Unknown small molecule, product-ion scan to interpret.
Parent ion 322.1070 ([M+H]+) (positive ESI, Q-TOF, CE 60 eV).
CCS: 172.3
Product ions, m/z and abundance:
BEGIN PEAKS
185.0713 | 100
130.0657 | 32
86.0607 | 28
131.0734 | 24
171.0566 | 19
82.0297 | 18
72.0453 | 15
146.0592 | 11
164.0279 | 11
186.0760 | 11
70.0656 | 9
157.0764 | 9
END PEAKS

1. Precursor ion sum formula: C14H17ClN5O2+
2. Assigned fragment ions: 86.0607 C4H8NO+, 72.0453 C3H6NO+, 70.0656 C4H8N+
3. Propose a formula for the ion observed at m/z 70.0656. C4H8N+
4. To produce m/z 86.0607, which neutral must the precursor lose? C10H9ClN4O
5. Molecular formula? C14H16ClN5O2
6. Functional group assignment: amide; benzene ring; aryl chloride
7. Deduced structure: Cc1ccc(NC(=O)c2cn(CC(=O)N(C)C)nn2)cc1Cl
8. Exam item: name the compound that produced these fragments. N-(3-chloro-4-methylphenyl)-1-[(dimethylcarbamoyl)methyl]-1H-1,2,3-triazole-4-carboxamide
